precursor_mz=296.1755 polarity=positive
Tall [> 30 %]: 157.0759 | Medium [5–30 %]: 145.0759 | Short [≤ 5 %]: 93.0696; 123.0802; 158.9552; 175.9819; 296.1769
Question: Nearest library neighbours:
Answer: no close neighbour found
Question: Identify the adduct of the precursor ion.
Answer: [M+H]+
Question: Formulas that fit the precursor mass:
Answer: C18H21N3O (-0.8 ppm), C13H21F4N3 (+3.6 ppm), C15H22FN3O2 (-4.7 ppm); 7 CHNOPSFCl formulas within 5 ppm
Question: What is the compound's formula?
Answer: C18H21N3O
Question: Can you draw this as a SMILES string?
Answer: O=C(NCc1ccc(-c2cnc[nH]2)cc1)C1CC12CCCC2
Question: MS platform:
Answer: Orbitrap ID-X
Question: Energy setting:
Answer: NCE 30%
